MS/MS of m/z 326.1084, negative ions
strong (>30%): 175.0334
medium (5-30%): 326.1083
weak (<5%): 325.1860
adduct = [M-H]-
neutral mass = 327.1154
candidate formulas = C16H23ClNO2P (+0.6 ppm), C16H17N5OS (+0.9 ppm), C13H15F6N3 (-4.1 ppm), C18H15F2N3O (-8.1 ppm), C13H27ClNO2PS (-9.7 ppm); 48 CHNOPSFCl formulas within 10 ppm
formula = C16H17N5OS
smiles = O=C(NCCCn1ccnc1)Nc1cc(-c2ccccc2)ns1
name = 3-[3-(1H-imidazol-1-yl)propyl]-1-(3-phenyl-1,2-thiazol-5-yl)urea
instrument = Bruker timsTOF Pro 2
collision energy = stepped 20/40/60 eV
ccs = 194.5
